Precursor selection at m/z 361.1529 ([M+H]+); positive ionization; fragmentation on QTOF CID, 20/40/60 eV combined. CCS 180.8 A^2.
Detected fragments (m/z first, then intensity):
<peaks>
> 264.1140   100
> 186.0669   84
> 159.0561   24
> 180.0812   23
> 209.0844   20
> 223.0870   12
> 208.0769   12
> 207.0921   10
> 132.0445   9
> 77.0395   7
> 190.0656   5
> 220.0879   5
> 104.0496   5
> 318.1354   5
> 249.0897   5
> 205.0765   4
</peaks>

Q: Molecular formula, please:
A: C18H16N8O
Q: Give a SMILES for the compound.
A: Cc1nnnn1-c1cccc(NC(=O)c2ccccc2Cn2cncn2)c1
